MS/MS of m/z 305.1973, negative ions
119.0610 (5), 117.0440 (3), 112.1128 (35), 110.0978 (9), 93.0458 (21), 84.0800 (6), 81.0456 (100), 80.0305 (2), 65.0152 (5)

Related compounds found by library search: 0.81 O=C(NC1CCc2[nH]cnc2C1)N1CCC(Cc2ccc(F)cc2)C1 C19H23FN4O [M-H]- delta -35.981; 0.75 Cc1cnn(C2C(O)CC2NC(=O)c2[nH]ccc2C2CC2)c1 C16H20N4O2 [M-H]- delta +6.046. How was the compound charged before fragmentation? [M-H]-. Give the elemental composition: C16H26N4O2. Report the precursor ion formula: C16H25N4O2-. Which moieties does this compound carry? urea; imidazole. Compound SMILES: CC(C)C1CN(C(=O)NC2CCc3[nH]cnc3C2)CCCO1. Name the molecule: 2-(propan-2-yl)-N-(4,5,6,7-tetrahydro-1H-1,3-benzodiazol-5-yl)-1,4-oxazepane-4-carboxamide. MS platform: Bruker timsTOF Pro 2. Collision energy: 60 eV. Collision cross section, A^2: 172.7.
